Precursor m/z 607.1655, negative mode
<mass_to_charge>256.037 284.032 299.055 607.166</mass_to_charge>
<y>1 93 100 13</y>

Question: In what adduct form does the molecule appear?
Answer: [M-H]-
Question: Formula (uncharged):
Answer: C28H32O15
Question: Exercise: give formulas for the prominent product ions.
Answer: 299.055 C16H11O6-; 284.032 C15H8O6-
Question: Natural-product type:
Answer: Shikimates and Phenylpropanoids; Flavonoids; Flavones
Question: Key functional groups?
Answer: phenol, alcohol, methoxy, glycoside, benzene ring
Question: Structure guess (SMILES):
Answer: COc1ccc(-c2cc(=O)c3c(O)cc(OC4OC(COC5OC(C)C(O)C(O)C5O)C(O)C(O)C4O)cc3o2)cc1O
Question: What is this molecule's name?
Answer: diosmin
Question: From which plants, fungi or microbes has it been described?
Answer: Citrus reticulata, Citrus deliciosa, among others
Question: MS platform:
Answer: Orbitrap ID-X
Question: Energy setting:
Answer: stepped or merged NCE 20/30/60
